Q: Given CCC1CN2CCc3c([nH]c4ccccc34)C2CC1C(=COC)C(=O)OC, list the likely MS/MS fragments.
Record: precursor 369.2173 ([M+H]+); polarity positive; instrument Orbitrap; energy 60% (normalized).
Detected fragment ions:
strong (>30%): 144.0803 [C10H10N+]
medium (5-30%): 170.0961 [C12H12N+] 110.0960 [C7H12N+] 84.0803 [C5H10N+] 75.0436 [C3H7O2+] 56.0492 [C3H6N+] 129.0541 [C6H9O3+] 158.0959 [C11H12N+] 130.0646 [C9H8N+] 117.0694
weak (<5%): 95.0487 [C6H7O+] 206.0961 [C15H12N+]
